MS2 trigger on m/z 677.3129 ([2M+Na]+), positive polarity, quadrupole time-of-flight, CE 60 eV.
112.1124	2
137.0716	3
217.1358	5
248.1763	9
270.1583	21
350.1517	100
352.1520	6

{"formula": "C15H25N3O3S", "smiles": "CC(C)c1cc(C(=O)N(C)C2CCCCC2S(C)(=O)=O)n[nH]1"}
